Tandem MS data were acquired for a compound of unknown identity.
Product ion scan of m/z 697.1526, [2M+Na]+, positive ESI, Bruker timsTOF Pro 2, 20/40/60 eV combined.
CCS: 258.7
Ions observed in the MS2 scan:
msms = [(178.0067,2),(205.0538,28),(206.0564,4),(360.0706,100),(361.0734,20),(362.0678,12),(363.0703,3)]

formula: C16H19NO3S2
smiles: CCc1ccc(CNC(=O)CS(=O)c2ccccc2OC)s1
